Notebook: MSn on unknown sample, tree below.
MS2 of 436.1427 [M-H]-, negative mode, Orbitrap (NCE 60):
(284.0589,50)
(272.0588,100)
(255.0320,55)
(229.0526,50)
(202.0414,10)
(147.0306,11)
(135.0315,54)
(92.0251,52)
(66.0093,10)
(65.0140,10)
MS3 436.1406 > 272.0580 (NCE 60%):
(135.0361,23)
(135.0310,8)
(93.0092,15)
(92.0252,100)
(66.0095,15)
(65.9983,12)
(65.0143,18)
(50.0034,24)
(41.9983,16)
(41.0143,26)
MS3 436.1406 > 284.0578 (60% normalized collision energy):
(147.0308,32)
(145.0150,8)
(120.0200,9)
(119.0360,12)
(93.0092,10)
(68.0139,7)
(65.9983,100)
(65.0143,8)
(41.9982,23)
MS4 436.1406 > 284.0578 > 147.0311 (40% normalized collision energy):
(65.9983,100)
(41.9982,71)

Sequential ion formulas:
C22H19FN5O4- -(C7H13FO3)-> C15H6N5O-
Assigned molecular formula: C22H20FN5O4
Please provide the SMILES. COc1ccc(CCNc2ncc3c(=O)n(-c4cccc(F)c4)c(=O)[nH]c3n2)cc1OC
